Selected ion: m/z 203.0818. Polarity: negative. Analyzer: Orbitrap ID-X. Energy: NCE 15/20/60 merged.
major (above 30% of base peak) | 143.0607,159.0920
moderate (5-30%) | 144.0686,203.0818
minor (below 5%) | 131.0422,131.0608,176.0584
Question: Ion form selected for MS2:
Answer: [M-H]-
Question: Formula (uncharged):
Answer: C11H12N2O2
Question: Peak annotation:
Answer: 176.0584 C9H8N2O2-; 159.0920 C10H11N2-; 144.0686 C9H8N2-; 143.0607 C9H7N2-
Question: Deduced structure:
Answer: CCc1nc2ccccc2n1CC(=O)O
